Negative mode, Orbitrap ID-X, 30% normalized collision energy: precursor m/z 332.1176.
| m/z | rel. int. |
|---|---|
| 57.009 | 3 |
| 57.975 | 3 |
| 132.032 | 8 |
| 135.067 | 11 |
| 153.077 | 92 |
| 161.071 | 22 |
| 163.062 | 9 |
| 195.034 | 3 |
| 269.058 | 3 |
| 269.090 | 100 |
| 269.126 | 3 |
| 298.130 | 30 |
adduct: [M-H]-
formula: C15H19N5O2S
smiles: CCOc1ccc(NC(=S)NNC(=O)c2cc(C)n(C)n2)cc1
